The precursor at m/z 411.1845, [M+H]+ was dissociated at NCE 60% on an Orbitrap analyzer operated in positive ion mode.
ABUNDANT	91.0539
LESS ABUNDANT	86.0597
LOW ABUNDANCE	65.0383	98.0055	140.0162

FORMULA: C22H26N4O2S
DIAGNOSTIC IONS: 91.0539 = benzyl/tropylium
RDBE: 12
SMILES: n1csc(CCC(=O)N2CCOCC2c2c(C)nn(Cc3ccccc3)c2C)c1
